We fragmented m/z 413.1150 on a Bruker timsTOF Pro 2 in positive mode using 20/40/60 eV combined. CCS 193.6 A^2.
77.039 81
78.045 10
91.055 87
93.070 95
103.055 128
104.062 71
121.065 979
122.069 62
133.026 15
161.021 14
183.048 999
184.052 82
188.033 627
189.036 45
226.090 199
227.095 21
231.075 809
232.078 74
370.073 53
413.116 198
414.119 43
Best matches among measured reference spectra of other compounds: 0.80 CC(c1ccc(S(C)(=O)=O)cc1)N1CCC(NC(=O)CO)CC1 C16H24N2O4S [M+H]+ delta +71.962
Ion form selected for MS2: [M+H]+
Mass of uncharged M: 412.1068
Candidate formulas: C10H22ClN10O2PS (+0.8 ppm), C21H17FN2O6 (+1.6 ppm), C19H19F3N2O3S (+2.1 ppm), C10H21Cl2F3N8O2 (-9.6 ppm); 235 CHNOPSFCl formulas within 10 ppm
What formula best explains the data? C19H19F3N2O3S
Give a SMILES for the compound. CC(c1ccc(S(C)(=O)=O)cc1)N(C)Cc1nc2cc(C(F)(F)F)ccc2o1
